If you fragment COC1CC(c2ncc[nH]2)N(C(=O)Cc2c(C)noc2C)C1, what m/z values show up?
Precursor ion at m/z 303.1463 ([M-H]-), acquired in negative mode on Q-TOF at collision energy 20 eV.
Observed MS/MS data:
107.061 0.05 (C6H7N2-)
134.072 0.42 (C7H8N3-)
136.040 0.17 (C7H6NO2-)
166.098 1.00 (C8H12N3O-)
271.120 0.21 (C14H15N4O2-)
303.144 0.07 (C15H19N4O3-)
CCS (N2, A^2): 171.5
